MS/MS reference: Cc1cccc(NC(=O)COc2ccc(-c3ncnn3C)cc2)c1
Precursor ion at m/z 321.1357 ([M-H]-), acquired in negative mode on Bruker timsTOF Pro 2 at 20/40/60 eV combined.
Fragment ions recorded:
masses <- c(107.0503, 118.0300, 130.0303, 131.0381, 159.0441, 174.0674, 248.1077, 263.1308, 321.1365)
heights <- c(5, 9, 2, 11, 56, 100, 8, 33, 11)
ann <- c("C7H7O-", "C7H4NO-", "C8H4NO-", NA, NA, "C9H8N3O-", NA, "C16H15N4-", "C18H17N4O2-")
CCS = 184.1
